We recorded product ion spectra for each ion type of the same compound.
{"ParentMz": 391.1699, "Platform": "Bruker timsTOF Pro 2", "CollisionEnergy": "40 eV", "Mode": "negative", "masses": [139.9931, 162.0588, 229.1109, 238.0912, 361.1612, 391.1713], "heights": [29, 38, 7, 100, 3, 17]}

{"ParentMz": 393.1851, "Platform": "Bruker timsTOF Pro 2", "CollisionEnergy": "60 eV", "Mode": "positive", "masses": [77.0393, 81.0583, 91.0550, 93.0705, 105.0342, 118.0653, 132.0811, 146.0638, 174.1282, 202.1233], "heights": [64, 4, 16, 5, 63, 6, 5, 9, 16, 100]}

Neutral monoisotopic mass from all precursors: 392.1772 from 391.1699 as [M-H]-; 392.1778 from 393.1851 as [M+H]+.
Molecular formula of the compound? C20H28N2O4S. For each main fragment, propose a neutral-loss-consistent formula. from the [M+H]+ precursor, 202.1233 C13H16NO+; 174.1282 C12H16N+; 105.0342 C7H5O+; 91.0550 C7H7+; 77.0393 C6H5+. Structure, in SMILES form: O=C(NC1CCOC1C1CC1)c1ccc(S(=O)(=O)N2CCCCCC2)cc1. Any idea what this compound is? 4-(azepane-1-sulfonyl)-N-(2-cyclopropyloxolan-3-yl)benzamide.
